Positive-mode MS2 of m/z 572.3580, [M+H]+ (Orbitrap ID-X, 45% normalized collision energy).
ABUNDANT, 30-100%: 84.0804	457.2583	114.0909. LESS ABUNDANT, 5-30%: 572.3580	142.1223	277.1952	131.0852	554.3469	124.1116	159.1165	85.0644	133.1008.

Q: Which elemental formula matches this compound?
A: C33H49NO7
Q: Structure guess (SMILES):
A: Cc1c(C(C)C2NCC(C)CC2O)ccc2c1CC1C2CC=C2CC(OC3OC(CO)C(O)C(O)C3O)CCC21C
Q: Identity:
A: Veratrosine
Q: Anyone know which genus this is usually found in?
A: Veratrum
